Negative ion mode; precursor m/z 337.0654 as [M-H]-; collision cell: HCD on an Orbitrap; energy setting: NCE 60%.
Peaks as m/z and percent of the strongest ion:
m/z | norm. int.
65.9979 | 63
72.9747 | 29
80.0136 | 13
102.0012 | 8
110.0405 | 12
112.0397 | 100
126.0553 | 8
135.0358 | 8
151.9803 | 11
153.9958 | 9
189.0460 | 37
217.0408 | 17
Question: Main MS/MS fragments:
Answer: 112.0397 C5H6NO2-; 72.9747 C2HOS-; 65.9979 C3NO-
Question: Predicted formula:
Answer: C15H15FN2O4S
Question: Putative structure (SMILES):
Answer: CCOC(=O)C=C1SCC(=O)N1CC(=O)Nc1cccc(F)c1
